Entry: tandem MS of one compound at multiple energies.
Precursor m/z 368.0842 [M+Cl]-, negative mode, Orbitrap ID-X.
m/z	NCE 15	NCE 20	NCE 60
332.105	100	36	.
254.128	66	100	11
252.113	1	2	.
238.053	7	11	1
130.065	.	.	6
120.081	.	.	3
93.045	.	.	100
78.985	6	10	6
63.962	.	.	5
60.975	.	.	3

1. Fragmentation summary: 93.045 C5H5N2-
2. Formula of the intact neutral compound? C16H19N3O3S
3. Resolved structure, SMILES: Cc1ccc(C)c(N(CC(=O)Nc2cccnc2)S(C)(=O)=O)c1
